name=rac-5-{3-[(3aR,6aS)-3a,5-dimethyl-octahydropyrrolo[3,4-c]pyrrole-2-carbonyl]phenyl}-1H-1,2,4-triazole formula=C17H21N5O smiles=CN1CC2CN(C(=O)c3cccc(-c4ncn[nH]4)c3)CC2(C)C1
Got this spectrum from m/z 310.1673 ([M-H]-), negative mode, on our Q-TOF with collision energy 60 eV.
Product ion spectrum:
Large (30-100%):
143.048	251.094	253.111
Medium (5-30%):
144.056	169.056	197.046	198.054	294.135	308.150
CCS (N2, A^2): 185.9
